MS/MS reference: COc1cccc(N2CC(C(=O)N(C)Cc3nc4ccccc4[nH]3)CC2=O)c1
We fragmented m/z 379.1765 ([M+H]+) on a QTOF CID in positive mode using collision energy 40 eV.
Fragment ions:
131.061 / 100.0, 136.076 / 17.8, 119.061 / 8.6, 162.102 / 7.6, 114.055 / 4.9, 190.087 / 4.2, 104.050 / 2.4
